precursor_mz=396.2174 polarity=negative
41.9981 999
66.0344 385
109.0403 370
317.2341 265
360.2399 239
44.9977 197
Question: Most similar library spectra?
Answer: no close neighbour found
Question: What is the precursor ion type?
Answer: [M+Cl]-
Question: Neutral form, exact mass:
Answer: 361.2478
Question: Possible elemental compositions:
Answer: C19H31N5O2 (+0.6 ppm), C14H31F4N5O (+4.2 ppm), C18H36ClN3O2 (-4.4 ppm); 8 CHNOPSFCl formulas within 5 ppm
Question: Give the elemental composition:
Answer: C19H31N5O2
Question: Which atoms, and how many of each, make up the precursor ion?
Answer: C19H31ClN5O2-
Question: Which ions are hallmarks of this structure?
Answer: 41.9981 = cyanate
Question: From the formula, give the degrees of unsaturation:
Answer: 7
Question: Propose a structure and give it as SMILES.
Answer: CN1CCC(N2CCC(CCNC(=O)c3ccc(C(N)=O)[nH]3)CC2)CC1
Question: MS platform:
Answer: Orbitrap ID-X
Question: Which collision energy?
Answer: NCE 60%
